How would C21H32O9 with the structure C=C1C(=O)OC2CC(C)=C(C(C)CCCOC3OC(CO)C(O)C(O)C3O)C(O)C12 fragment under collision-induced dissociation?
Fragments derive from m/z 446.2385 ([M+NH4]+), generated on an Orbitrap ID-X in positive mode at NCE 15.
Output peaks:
<mass>267.1592 249.1488 231.1384 185.1328 213.1278 203.1435 175.0758</mass>
<relInt>100 26 22 8 7 3 3</relInt>
<annotation>"C15H23O4+" "C15H21O3+" "C15H19O2+" "C14H17+" "C15H17O+" "C14H19O+" "C11H11O2+"</annotation>
